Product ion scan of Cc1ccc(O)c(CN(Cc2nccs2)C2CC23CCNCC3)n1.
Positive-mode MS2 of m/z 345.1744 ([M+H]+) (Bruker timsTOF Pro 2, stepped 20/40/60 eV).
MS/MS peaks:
strong (>30%): 110.097 [C7H12N+] 122.060 [C7H8NO+] 224.122 [C11H18N3S+] 345.175 [C18H25N4OS+]
medium (5-30%): 94.065 [C6H8N+] 96.081 [C6H10N+] 98.006 [C4H4NS+] 108.081 [C7H10N+] 115.033 [C4H7N2S+] 139.123 [C8H15N2+] 207.095 [C11H15N2S+] 236.086 [C11H14N3OS+]
Ion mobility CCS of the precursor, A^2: 175.9
